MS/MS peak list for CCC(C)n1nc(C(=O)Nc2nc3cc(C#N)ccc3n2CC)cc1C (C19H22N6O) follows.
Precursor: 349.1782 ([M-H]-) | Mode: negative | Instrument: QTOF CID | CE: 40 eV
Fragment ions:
183.0313=100 <C9H3N4O->; 157.0520=88 <C8H5N4->; 321.1477=86 <C17H17N6O->; 185.0836=59 <C10H9N4->; 265.0849=35 <C13H9N6O->; 293.1164=29 <C15H13N6O->; 349.1794=18 <C19H21N6O->; 81.0462=9 <C4H5N2->; 222.0790=7; 137.1080=7 <C8H13N2->; 156.0443=5; 209.0836=2
